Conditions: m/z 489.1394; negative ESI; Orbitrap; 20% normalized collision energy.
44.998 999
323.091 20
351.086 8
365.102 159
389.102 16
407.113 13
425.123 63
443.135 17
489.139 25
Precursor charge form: [M+HCOO]-. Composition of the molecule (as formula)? C24H25FO5S. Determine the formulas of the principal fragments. 425.123 C24H22FO4S-; 365.102 C22H18FO2S-. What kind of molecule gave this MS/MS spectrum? Organooxygen compounds / Carbohydrates and carbohydrate conjugates. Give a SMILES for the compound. Cc1ccc(C2OC(CO)C(O)C(O)C2O)cc1Cc1ccc(-c2ccc(F)cc2)s1. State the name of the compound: Canagliflozin.
